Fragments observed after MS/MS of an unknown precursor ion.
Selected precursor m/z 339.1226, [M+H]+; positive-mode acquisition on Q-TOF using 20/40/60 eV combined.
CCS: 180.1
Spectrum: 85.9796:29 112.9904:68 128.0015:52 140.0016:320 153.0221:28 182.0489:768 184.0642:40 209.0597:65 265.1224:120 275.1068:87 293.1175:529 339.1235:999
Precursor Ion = C15H20ClN4O3+
Fragments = 293.1175 C14H18ClN4O+, 275.1068 C14H16ClN4+, 265.1224 C13H18ClN4+, 184.0642 C8H11ClN3+, 182.0489 C8H9ClN3+, 140.0016 C5H3ClN3+, 128.0015 C4H3ClN3+, 112.9904 C4H2ClN2+
Neutral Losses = CH2O2 (formic acid (or H2O + CO)) to 293.1175
Formula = C15H19ClN4O3
Groups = carboxylic acid; amide; aniline nitrogen; pyrrolidine; pyrimidine; aryl chloride
Smiles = O=C(NC1(C(=O)O)CCCC1)c1nc(N2CCCC2)ncc1Cl
